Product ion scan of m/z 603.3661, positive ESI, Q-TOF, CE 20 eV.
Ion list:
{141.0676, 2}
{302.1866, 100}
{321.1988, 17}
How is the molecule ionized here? [2M+H]+
Determine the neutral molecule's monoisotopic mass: 301.1790
Which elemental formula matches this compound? C17H23N3O2
Precursor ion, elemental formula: C34H47N6O4+
Fragment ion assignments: 302.1866 C17H24N3O2+
Calculate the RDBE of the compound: 8
Resolved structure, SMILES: O=C(CN1CCNCC1=O)N1CCCC1c1ccccc1C
